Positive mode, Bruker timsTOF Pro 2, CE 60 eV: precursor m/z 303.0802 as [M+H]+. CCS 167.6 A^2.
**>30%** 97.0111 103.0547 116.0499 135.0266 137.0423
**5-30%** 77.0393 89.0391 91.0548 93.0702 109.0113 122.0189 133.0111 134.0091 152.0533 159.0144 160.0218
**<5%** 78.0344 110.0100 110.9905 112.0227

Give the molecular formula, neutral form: C15H14N2O3S. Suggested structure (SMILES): O=C(O)c1ccc(C(=O)N2CCCC2c2ccsc2)cn1.
